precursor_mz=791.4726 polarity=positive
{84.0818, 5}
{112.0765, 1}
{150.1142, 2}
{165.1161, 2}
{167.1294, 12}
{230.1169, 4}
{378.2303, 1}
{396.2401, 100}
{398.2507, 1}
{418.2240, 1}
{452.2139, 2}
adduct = [2M+H]+
neutral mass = 395.2321
formula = C22H29N5O2
fragments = 396.2401 C22H30N5O2+, 230.1169 C14H16NO2+, 167.1294 C8H15N4+, 84.0818 C5H10N+
diagnostic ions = 84.0818 = tetrahydropyridinium (piperidine type)
name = 1-{3-[2-(5-methyl-1H-1,2,4-triazol-3-yl)piperidine-1-carbonyl]piperidin-1-yl}-2-phenylethan-1-one
smiles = Cc1nc(C2CCCCN2C(=O)C2CCCN(C(=O)Cc3ccccc3)C2)n[nH]1
instrument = Bruker timsTOF Pro 2
collision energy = stepped 20/40/60 eV
ccs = 273.8
